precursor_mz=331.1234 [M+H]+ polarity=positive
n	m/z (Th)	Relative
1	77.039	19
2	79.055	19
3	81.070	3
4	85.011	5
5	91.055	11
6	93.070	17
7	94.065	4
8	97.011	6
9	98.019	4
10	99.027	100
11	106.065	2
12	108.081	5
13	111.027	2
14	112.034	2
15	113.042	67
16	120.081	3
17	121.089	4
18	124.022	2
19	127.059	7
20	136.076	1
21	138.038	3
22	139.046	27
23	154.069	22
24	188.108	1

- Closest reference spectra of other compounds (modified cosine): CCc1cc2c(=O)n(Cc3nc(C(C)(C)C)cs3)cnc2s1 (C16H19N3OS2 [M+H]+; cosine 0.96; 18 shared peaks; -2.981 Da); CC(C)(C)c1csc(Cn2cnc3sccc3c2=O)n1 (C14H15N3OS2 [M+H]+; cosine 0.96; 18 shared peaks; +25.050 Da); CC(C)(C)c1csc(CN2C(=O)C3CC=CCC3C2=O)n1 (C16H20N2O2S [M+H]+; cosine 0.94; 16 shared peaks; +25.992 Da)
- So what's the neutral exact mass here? 330.1150
- Possible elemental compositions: C11H21F3N4S2 (+0.5 ppm), C16H18N4O2S (+3.3 ppm), C9H19FN4O8 (-7.8 ppm), C9H15FN10OS (+7.9 ppm); 66 CHNOPSFCl formulas within 10 ppm
- Elemental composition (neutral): C16H18N4O2S
- Unsaturation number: 10
- Give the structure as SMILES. CC(C)(C)c1csc(Cn2c(=O)c(C#N)cn(C3CC3)c2=O)n1
- Instrument: Bruker timsTOF Pro 2
- Which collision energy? 60 eV
- CCS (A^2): 180.1
